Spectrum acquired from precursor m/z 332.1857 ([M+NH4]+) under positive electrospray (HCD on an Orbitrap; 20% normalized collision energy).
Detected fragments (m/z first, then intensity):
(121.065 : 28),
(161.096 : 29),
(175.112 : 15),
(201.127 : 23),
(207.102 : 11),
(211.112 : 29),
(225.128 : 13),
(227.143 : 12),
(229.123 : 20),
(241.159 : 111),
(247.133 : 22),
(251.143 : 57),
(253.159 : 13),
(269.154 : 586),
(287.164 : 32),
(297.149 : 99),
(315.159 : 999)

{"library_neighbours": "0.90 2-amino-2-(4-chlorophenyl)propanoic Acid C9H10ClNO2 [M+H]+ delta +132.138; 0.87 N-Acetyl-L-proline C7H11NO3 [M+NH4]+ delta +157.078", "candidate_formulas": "C19H22O4 (+0.2 ppm), C17H24F2OS (+0.9 ppm), C12H19F5N4 (-3.5 ppm), C20H18N4 (-4.0 ppm); 18 CHNOPSFCl formulas within 5 ppm", "formula": "C19H22O4", "fragments": "315.159 C19H23O4+, 297.149 C19H21O3+, 269.154 C18H21O2+, 251.143 C18H19O+, 241.159 C17H21O+", "neutral_losses": "H3N (ammonia from the adduct) to 315.159", "rdbe": "9", "groups": "ketone, furan", "smiles": "C1(=O)C(c2ccoc2)OCC12C(C)CCC1C(C)=CC(=O)CC12", "name": "cis-Dehydrocrotonin"}
